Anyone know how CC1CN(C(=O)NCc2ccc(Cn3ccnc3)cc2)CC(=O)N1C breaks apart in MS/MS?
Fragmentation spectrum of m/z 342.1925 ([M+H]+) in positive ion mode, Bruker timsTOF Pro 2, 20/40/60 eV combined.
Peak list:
strong (>30%): 91.0551 [C7H7+] 171.0924 [C11H11N2+]
medium (5-30%): 127.0872 [C6H11N2O+] 159.0921 [C10H11N2+]
Collision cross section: 189.8
